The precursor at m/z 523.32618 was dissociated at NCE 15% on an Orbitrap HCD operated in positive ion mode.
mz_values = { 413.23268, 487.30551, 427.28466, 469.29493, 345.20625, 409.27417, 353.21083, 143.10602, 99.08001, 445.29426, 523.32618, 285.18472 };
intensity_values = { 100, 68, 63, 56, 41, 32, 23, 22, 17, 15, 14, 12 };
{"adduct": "[M+H]+", "neutral_mass": "522.3193", "formula": "C29H46O8", "precursor_ion": "C29H47O8+", "fragments": "487.30551 C29H43O6+; 427.28466 C27H39O4+; 413.23268 C25H33O5+", "class": "Lipids and lipid-like molecules / Steroids and steroid derivatives", "name": "3-O-Acetyl-20-hydroxyecdysone", "smiles": "C1(O)CC2(C)C(CC1OC(C)=O)C(=O)C=C1C2CCC2(C)C(C(C)(O)C(O)CCC(C)(C)O)CCC12O"}
